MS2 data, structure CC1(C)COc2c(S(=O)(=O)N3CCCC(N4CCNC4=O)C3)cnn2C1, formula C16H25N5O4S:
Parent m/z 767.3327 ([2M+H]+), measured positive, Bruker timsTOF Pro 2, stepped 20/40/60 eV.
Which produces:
152.1190 3
165.1130 2
215.0489 2
232.0755 19
298.1222 3
384.1702 100
CCS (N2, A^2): 261.9
